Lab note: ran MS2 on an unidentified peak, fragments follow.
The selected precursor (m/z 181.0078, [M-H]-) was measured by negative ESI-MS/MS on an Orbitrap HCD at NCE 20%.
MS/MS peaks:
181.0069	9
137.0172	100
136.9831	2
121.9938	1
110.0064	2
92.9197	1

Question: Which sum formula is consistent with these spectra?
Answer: C7H6N2O2S
Question: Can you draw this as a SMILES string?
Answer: Cc1nc2sccn2c1C(=O)O
